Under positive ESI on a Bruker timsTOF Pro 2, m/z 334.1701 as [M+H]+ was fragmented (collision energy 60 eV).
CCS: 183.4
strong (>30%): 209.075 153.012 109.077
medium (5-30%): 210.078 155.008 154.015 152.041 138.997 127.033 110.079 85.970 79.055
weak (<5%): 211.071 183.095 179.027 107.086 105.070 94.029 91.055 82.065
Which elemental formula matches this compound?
C16H23N5OS
Please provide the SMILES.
CCC1CCc2nc(NC(=O)NCCc3ccn(C)n3)sc2C1
